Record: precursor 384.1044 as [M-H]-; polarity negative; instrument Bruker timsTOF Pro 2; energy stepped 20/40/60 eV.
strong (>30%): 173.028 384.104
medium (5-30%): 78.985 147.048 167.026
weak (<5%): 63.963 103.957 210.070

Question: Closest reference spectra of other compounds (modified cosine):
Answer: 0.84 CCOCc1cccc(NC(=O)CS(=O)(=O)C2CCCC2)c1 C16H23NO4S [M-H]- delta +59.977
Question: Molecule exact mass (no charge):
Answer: 385.1115
Question: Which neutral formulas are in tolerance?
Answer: C18H24ClNO4S (+0.6 ppm), C9H20F5N7S2 (-6.5 ppm), C12H13F6N7O (+8.0 ppm), C19H22ClF2NOS (+9.9 ppm); 133 CHNOPSFCl formulas within 10 ppm
Question: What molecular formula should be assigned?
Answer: C18H24ClNO4S
Question: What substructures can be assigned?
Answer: amide, sulfone, benzene ring, morpholine, aryl chloride
Question: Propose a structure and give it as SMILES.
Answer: CC1C(c2cccc(Cl)c2)OCCN1C(=O)CS(=O)(=O)C1CCCC1
